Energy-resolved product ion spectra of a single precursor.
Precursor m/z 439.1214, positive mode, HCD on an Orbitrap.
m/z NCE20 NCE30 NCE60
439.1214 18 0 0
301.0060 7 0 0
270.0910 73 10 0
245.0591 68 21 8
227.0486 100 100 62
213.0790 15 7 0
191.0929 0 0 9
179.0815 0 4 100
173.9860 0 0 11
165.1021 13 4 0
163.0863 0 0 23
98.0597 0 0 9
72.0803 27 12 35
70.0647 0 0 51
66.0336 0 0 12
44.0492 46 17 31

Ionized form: [M+H]+
Write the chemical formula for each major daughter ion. 270.0910 C11H16N3O3S+; 227.0486 C9H11N2O3S+; 213.0790 C10H14ClN2O+; 165.1021 C9H13N2O+; 163.0863 C9H11N2O+; 72.0803 C4H10N+; 70.0647 C4H8N+; 66.0336 C4H4N+
Which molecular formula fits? C19H23ClN4O4S
SMILES: Cc1ccc(Cl)cc1NC(=O)CN(C)S(=O)(=O)c1c[nH]c(C(=O)N2CCCC2)c1
Annotated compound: N-(5-CHLORO-2-METHYLPHENYL)-2-[N-METHYL5-(PYRROLIDINE-1-CARBONYL)-1H-PYRROLE-3-SULFONAMIDO]ACETAMIDE
